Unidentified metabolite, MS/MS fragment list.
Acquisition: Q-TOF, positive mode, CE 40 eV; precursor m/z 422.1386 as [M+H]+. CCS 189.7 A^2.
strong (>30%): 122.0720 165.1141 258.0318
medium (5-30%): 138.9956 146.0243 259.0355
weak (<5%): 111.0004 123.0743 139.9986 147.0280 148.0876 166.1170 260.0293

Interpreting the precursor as [M+H]+ gives M = 422.1386 - 1.0073, i.e. 421.1313 Da.
Of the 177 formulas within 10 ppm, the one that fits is C22H20ClN5O2 (+1.8 ppm, RDBE 15).
Peak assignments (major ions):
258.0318 C14H9ClNO2+, loss of C8H12N4
165.1141 C8H13N4+, loss of C14H8ClNO2
146.0243 C8H4NO2+, loss of C14H17ClN4
138.9956 C7H4ClO+, loss of C15H17N5O
122.0720 C6H8N3+, loss of C16H13ClN2O2
Fragment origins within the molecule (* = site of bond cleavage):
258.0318 *C(=O)c1ccccc1NC(=O)c1ccc(Cl)cc1
165.1141 *N1CCN(c2ncccn2)CC1
146.0243 *C(=O)Nc1ccccc1C(*)=O
138.9956 *C(=O)c1ccc(Cl)cc1
In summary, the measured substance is c1cc(C(=O)Nc2ccccc2C(=O)N2CCN(c3ncccn3)CC2)ccc1Cl, of composition C22H20ClN5O2.
